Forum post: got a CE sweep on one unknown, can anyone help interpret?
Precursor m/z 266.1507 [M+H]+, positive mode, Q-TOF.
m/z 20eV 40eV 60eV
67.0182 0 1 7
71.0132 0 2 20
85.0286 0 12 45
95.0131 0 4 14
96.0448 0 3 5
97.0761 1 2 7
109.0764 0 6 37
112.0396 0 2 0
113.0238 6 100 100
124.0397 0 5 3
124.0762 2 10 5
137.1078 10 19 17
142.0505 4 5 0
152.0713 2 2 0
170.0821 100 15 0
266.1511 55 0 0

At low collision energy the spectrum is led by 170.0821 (C8H12NO3+); at high energy, 113.0238 (C5H5O3+) takes over.
formula	C13H19N3O3
smiles	Cc1cc(C)n(CCCNC(=O)C2CC2C(=O)O)n1
